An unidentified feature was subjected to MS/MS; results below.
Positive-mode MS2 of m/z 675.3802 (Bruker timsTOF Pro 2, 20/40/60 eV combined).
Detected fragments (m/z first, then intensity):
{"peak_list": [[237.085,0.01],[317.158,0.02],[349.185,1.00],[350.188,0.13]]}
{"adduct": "[2M+Na]+", "formula": "C15H26N4O4", "smiles": "CCC(CC)(CNC(=O)c1cn(C2COCC2OC)nn1)OC"}
